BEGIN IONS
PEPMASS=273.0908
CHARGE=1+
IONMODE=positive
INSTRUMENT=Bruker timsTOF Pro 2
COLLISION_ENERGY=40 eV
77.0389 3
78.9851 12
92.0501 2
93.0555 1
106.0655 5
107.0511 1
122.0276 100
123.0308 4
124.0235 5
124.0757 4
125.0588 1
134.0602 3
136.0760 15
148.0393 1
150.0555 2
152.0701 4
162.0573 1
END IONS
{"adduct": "[M+H]+", "neutral_mass": "272.0831", "formula": "C11H16N2O4S", "precursor_ion": "C11H17N2O4S+", "diagnostic_ions": "77.0389 = phenyl", "smiles": "COc1cccc(NC(=O)CN(C)S(C)(=O)=O)c1"}
